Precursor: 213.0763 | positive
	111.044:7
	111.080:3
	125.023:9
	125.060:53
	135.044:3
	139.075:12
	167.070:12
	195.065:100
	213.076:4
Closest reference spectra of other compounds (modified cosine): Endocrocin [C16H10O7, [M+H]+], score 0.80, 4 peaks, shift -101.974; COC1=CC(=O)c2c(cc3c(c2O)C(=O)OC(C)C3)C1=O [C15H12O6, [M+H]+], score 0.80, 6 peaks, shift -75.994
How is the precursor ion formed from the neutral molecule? [M+H]+
What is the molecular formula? C10H12O5
Give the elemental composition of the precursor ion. C10H13O5+
Class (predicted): Pyranones and derivatives
Structural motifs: carboxylic acid, methoxy
Identity: 3-(4-methoxy-6-oxopyran-2-yl)butanoic acid
Compound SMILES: COc1cc(C(C)CC(=O)O)oc(=O)c1
Which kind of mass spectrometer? Orbitrap ID-X
Which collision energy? NCE 20
